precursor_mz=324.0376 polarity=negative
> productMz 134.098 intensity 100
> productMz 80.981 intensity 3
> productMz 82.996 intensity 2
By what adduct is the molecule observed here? [M-H]-. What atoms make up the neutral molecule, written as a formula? C14H15NO4S2. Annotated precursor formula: C14H14NO4S2-. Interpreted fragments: 134.098 C9H12N-; 80.981 C4HS-. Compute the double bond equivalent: 8. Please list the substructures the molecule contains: carboxylic acid; aniline nitrogen; sulfonamide; benzene ring; thiophene. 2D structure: CC(C)c1ccccc1NS(=O)(=O)c1cc(C(=O)O)cs1. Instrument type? Bruker timsTOF Pro 2. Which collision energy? 40 eV. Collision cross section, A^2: 171.4.
